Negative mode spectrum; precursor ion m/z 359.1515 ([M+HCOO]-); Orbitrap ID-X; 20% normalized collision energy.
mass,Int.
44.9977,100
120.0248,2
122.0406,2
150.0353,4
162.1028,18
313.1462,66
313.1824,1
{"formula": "C17H19FN4O", "fragments": "313.1462 C17H18FN4O-; 162.1028 C9H12N3-", "rdbe": "10", "groups": "urea; benzene ring; pyrazole; aryl fluoride", "smiles": "c1cc(F)ccc1CNC(=O)N1CCn2nc(C3CC3)cc2C1"}
